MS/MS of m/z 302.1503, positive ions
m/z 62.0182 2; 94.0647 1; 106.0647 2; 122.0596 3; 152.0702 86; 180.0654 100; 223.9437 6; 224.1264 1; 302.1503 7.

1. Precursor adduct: [M+H]+
2. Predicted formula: C16H19N3O3
3. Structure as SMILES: COc1cn(CC(=O)NCCc2ccccn2)c(C)cc1=O
4. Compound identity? 2-(5-methoxy-2-methyl-4-oxopyridin-1(4H)-yl)-N-(2-(pyridin-2-yl)ethyl)acetamide
5. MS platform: Orbitrap ID-X
6. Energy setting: NCE 15/20/60 merged
